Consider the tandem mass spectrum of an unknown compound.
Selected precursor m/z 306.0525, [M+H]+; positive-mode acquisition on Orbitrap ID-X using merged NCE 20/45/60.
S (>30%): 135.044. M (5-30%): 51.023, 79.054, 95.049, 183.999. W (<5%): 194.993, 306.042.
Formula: C15H12ClNO4
Name: 5-[(1,3-benzodioxol-5-ylmethyl)amino]-2-chlorobenzoic acid
Smiles: O=C(O)c1cc(NCc2ccc3c(c2)OCO3)ccc1Cl
